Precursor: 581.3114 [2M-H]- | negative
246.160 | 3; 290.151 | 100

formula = C15H21N3O3
groups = carboxylic acid; amide; pyrrolidine; pyrazole
smiles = CC1(C(=O)O)CCN(C(=O)c2ccn(C3CCCC3)n2)C1
instrument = Bruker timsTOF Pro 2
collision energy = 40 eV
ccs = 226.3
